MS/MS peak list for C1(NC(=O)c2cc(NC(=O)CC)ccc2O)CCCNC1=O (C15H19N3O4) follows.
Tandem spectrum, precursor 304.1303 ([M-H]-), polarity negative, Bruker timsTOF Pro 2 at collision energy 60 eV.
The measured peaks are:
106.0297:3% <C6H4NO->
107.0384:100% <C6H5NO->
118.0300:4% <C7H4NO->
132.0325:12%
133.0410:6% <C7H5N2O->
134.0241:10% <C7H4NO2->
134.0609:2% <C8H8NO->
164.0716:9% <C9H10NO2->
177.0672:3% <C9H9N2O2->
189.0665:5% <C10H9N2O2->
CCS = 178.2
